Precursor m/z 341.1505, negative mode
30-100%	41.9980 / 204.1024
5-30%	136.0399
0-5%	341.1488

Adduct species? [M-H]-. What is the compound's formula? C19H22N2O4. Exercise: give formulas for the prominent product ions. 204.1024 C12H14NO2-; 136.0399 C7H6NO2-; 41.9980 CNO-. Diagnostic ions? 41.9980 = cyanate. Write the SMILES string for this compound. O1COc2ccc(NC(=O)NCC(C)(O)CCc3ccccc3)cc21. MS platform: Orbitrap ID-X. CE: NCE 20.
